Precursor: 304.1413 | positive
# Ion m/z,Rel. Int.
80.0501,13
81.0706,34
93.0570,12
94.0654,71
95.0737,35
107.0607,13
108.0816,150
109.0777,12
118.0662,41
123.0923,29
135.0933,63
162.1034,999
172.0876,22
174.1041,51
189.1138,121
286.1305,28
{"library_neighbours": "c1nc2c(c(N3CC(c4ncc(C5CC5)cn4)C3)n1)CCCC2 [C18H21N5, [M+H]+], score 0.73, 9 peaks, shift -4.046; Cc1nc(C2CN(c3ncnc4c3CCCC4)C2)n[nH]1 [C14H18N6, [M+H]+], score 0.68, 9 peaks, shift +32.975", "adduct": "[M+H]+", "neutral_mass": "303.1331", "formula": "C14H17N5O3", "rdbe": "9", "smiles": "Cc1nc(CC2CCCN(c3cnc(C(=O)O)cn3)C2)no1", "name": "5-{3-[(5-methyl-1,2,4-oxadiazol-3-yl)methyl]piperidin-1-yl}pyrazine-2-carboxylic acid", "instrument": "Bruker timsTOF Pro 2", "collision_energy": "40 eV", "ccs": "169.9"}
